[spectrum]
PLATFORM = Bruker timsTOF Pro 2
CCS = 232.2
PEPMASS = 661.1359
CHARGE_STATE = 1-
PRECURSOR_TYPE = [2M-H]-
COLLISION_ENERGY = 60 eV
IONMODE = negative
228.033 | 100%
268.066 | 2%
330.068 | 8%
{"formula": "C13H17NO7S", "groups": "carboxylic acid, ester, alcohol, methoxy, sulfonamide, benzene ring", "smiles": "COC(=O)c1cccc(S(=O)(=O)NCC(C)(O)C(=O)O)c1C"}
